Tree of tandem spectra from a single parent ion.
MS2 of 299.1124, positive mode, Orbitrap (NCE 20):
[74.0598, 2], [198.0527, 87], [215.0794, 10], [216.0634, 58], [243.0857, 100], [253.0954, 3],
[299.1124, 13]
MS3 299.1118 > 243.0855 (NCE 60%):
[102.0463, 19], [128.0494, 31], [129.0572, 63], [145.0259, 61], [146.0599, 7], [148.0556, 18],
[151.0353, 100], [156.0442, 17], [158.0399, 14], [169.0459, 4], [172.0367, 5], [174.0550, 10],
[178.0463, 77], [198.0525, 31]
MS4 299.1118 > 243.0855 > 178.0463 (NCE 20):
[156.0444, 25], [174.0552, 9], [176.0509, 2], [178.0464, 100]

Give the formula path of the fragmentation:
C13H14F3N4O+ -(C3H4O)-> C10H10F3N4+
1. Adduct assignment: [M+H]+
2. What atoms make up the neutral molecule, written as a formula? C13H13F3N4O
3. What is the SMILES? CCC(=O)NCc1cn(-c2cccc(C(F)(F)F)c2)nn1
